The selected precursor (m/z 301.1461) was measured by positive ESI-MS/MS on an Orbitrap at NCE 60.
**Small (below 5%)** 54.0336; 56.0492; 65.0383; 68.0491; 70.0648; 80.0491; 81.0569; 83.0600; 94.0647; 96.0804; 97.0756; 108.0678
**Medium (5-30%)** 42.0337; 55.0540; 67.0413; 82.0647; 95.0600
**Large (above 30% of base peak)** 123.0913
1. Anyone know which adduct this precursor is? [M+H]+
2. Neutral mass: 300.1386
3. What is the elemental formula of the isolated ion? C16H18FN4O+
4. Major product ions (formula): 123.0913 C7H11N2+, 95.0600 C5H7N2+, 80.0491 C5H6N+
5. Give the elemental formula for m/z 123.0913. C7H11N2+
6. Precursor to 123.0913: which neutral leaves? C9H7FN2O
7. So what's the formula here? C16H17FN4O
8. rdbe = 10
9. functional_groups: benzene ring; pyrazole; aryl fluoride
10. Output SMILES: Cc1cc(C)n(C(C)c2nc(-c3ccc(F)c(C)c3)no2)n1
